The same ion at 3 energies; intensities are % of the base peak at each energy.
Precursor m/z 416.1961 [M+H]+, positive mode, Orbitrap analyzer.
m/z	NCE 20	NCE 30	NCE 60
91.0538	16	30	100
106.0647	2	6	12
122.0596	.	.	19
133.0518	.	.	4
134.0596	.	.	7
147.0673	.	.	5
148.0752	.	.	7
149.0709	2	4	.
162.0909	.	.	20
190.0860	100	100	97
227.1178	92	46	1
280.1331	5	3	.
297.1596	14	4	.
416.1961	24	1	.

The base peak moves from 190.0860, C11H12NO2+, at the lowest energy to 91.0538, C7H7+, at the highest.
Q: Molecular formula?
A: C25H25N3O3
Q: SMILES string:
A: COc1ccc(N2CC(NC(=O)N(Cc3ccccc3)c3ccccc3)CC2=O)cc1
